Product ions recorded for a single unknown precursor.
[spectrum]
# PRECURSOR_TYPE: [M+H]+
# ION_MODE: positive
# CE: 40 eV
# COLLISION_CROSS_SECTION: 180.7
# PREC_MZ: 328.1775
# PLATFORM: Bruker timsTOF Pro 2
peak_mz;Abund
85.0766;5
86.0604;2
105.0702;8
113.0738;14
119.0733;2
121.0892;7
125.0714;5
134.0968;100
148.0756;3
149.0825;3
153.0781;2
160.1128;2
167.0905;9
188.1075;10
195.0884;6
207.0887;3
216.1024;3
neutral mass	327.1695
precursor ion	C17H22N5O2+
fragments	188.1075 C12H14NO+, 134.0968 C9H12N+, 105.0702 C8H9+
formula	C17H21N5O2
rdbe	10
smiles	Cc1cccc(N2CC(C(=O)Nc3nnn(C)c3C)CC2=O)c1C
name	N-(1,5-dimethyl-1H-1,2,3-triazol-4-yl)-1-(2,3-dimethylphenyl)-5-oxopyrrolidine-3-carboxamide
